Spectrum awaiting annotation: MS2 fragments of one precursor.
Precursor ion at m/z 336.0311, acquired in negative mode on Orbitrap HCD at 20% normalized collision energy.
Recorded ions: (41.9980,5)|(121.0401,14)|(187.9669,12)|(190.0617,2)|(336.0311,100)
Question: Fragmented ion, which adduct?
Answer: [M-H]-
Question: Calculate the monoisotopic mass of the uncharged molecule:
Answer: 337.0385
Question: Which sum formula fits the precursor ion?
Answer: C15H12Cl2N3O2-
Question: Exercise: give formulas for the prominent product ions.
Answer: 187.9669 C7H4Cl2NO-; 121.0401 C6H5N2O-; 41.9980 CNO-
Question: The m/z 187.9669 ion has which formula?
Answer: C7H4Cl2NO-
Question: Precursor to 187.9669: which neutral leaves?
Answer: C8H8N2O
Question: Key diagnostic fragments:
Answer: 41.9980 = cyanate
Question: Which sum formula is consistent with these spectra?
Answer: C15H13Cl2N3O2
Question: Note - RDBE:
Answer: 10
Question: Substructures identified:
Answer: amide; benzene ring; pyridine; aryl chloride
Question: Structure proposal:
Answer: O=C(NCCNC(=O)c1ccc(Cl)c(Cl)c1)c1ccncc1
